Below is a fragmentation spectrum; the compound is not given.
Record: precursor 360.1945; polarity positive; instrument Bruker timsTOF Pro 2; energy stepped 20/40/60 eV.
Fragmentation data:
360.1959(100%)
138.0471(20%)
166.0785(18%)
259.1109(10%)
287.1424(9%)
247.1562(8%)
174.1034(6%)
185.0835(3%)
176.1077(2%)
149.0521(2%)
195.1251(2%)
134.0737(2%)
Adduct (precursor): [M+H]+. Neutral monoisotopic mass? 359.1870. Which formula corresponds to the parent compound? C17H22FN7O. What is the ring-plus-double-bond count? 10. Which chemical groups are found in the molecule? amide, aniline nitrogen, pyrrolidine, pyrimidine, aryl fluoride. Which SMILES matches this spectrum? Cc1nc(C(=O)N(C)C)nc(N2CCC(Nc3ncc(F)cn3)C2)c1C.
